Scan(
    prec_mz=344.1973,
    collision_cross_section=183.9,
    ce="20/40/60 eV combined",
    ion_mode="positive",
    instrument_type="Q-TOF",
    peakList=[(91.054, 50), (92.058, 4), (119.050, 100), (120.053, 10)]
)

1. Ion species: [M+H]+
2. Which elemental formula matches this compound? C19H25N3O3
3. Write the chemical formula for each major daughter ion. 119.050 C8H7O+; 91.054 C7H7+
4. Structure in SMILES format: Cc1ccccc1C(=O)NC(c1nc(C(C)C)no1)C1CCOCC1
